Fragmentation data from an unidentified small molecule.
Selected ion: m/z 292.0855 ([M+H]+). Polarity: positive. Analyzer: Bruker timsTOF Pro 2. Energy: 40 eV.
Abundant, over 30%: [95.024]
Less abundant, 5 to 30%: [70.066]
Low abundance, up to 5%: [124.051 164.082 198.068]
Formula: C14H14ClN3O2
Smiles: O=C(c1cn[nH]c1)N1CCC(Oc2cccc(Cl)c2)C1
Name: 4-[3-(3-chlorophenoxy)pyrrolidine-1-carbonyl]-1H-pyrazole
